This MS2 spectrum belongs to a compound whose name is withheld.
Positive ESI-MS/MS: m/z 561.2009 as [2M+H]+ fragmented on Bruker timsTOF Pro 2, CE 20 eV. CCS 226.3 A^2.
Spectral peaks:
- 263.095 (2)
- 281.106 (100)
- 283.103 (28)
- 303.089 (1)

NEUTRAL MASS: 280.0979
PRECURSOR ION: C28H35Cl2N4O4+
FRAGMENTS: 281.106 C14H18ClN2O2+
FORMULA: C14H17ClN2O2
RDBE: 7
GROUPS: amide, lactam, benzene ring, aryl chloride
SMILES: Cc1c(Cl)cccc1C(=O)NCC1CCCC(=O)N1
